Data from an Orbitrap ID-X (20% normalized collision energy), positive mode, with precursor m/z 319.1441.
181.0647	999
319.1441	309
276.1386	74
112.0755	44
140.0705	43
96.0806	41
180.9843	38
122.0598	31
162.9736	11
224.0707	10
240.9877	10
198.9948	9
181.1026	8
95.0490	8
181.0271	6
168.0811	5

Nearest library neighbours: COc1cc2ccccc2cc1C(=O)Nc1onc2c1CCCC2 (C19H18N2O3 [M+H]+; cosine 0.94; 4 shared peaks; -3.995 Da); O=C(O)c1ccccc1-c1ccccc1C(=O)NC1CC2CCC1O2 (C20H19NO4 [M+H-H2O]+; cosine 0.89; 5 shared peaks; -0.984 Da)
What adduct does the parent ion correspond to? [M+H]+
Formula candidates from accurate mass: C20H18N2O2 (0.0 ppm), C12H22N4O4S (+2.0 ppm), C13H18N8S (-2.2 ppm), C9H21ClF2N6O2 (-4.5 ppm); 22 CHNOPSFCl formulas within 5 ppm
State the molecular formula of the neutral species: C20H18N2O2
Label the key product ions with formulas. 181.0647 C13H9O+, 122.0598 C7H8NO+, 96.0806 C6H10N+
Structural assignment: O=C(Nc1onc2c1CCCC2)c1ccc(-c2ccccc2)cc1
